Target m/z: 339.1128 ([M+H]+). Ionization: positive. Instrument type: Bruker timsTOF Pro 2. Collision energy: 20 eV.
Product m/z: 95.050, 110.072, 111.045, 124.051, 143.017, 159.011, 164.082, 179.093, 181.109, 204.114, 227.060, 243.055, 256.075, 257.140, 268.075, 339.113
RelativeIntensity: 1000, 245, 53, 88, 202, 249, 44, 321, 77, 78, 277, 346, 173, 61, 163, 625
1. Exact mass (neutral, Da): 338.1049
2. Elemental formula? C14H18N4O4S
3. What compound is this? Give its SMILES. Cc1cc(S(=O)(=O)NC2CCN(c3ccn(C)n3)C2=O)c(C)o1
